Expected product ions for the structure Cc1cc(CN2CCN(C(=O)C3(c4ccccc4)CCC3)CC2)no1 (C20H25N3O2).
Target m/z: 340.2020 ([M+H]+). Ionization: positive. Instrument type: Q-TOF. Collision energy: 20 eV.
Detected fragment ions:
ABUNDANT [> 30 %]: 131.086, 340.202. LESS ABUNDANT [5–30 %]: 180.114, 182.129, 257.164. LOW ABUNDANCE [≤ 5 %]: 103.054, 202.122.
Collision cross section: 183.7
